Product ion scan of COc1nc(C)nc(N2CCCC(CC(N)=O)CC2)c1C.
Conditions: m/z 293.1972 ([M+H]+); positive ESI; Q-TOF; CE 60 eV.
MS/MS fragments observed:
180.1133 31 C9H14N3O+
178.0984 83 C9H12N3O+
166.0987 100 C8H12N3O+
164.0824 45 C8H10N3O+
154.0977 25 C7H12N3O+
152.0828 93 C7H10N3O+
138.0794 30 C7H10N2O+
138.0672 44 C6H8N3O+
136.0636 24 C7H8N2O+
123.0793 33 C8H11O+
98.0967 27 C6H12N+
95.0862 27 C7H11+
82.0295 46 C4H4NO+
81.0708 47 C6H9+
79.0549 61 C6H7+
77.0392 52 C6H5+
Ion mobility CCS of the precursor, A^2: 166.6
